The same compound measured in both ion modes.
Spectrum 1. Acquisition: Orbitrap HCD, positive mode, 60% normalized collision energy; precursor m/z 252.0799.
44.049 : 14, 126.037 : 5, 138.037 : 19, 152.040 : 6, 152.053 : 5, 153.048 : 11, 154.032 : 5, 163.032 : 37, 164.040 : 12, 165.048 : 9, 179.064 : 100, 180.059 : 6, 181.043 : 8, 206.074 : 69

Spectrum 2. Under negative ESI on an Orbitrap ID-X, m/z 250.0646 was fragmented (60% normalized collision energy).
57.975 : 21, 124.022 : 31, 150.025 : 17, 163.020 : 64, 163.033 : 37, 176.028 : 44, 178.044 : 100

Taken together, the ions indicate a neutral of 251.0726 from 252.0799 as [M+H]+; 251.0719 from 250.0646 as [M-H]-.
1. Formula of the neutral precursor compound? C11H13N3O2S
2. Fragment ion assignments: from the [M+H]+ precursor, 206.074 C10H12N3S+; 165.048 C8H9N2S+; 164.040 C8H8N2S+; 163.032 C8H7N2S+; 44.049 C2H6N+
3. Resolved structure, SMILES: c1(NC(C)C(=O)O)ncnc2sc(C)c(C)c12
